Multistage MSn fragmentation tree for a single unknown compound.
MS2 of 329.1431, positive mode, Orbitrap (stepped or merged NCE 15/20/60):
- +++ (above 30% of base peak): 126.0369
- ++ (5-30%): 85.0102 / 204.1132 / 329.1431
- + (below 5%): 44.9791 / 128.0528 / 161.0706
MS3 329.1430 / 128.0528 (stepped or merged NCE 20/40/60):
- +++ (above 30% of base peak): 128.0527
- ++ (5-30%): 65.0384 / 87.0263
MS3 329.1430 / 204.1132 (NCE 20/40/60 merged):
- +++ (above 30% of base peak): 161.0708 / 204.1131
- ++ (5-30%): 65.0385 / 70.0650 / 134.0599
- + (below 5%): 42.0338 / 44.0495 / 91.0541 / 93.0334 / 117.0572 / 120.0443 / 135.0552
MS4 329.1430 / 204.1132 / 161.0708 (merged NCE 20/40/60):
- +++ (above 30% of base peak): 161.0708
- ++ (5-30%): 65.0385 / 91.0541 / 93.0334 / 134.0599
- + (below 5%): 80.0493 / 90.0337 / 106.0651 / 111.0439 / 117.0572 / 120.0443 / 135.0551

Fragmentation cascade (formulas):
C17H21N4OS+, minus C11H11N3O gives C6H10NS+
C17H21N4OS+, minus C6H7NS gives C11H14N3O+, minus C2H5N gives C9H9N2O+
ADDUCT: [M+H]+
FORMULA: C17H20N4OS
SMILES: Cc1nc(C)c(CN2CCN(c3nc4ccccc4o3)CC2)s1
